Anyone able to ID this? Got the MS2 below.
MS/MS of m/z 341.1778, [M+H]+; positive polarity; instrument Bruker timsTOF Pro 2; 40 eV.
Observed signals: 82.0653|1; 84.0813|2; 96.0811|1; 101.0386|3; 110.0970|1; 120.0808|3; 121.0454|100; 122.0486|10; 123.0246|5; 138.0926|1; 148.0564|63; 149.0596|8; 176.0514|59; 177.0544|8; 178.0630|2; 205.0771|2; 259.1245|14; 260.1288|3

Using [M+H]+, the arithmetic 341.1778 - 1.0073 gives 340.1705 Da for M.
Taking C19H21FN4O from the 43 candidates at 10 ppm (+1.7 ppm error, RDBE 11).
MS2 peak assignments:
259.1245 C15H16FN2O+, loss of C4H6N2
176.0514 C10H7FNO+, loss of C9H15N3
148.0564 C9H7FN+, loss of C10H15N3O
Our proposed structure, Cc1cnn(CC2CCCN2Cc2coc(-c3cccc(F)c3)n2)c1, matches the formula C19H21FN4O.
